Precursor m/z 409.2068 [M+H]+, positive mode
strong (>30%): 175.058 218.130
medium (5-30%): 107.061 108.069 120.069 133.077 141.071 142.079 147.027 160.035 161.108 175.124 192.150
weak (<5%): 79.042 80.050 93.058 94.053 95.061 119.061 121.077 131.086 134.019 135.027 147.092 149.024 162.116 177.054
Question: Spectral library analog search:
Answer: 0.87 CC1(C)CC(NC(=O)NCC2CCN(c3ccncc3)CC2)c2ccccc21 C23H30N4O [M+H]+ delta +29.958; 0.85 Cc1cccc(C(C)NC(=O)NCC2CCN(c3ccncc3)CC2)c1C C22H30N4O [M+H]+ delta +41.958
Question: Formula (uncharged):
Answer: C23H28N4OS
Question: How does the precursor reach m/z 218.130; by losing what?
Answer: C11H13NS
Question: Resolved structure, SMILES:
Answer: Cc1c(C(C)NC(=O)NCC2CCN(c3ccncc3)CC2)sc2ccccc12
Question: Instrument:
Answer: Bruker timsTOF Pro 2
Question: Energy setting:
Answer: 60 eV
Question: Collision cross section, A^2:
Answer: 189.7
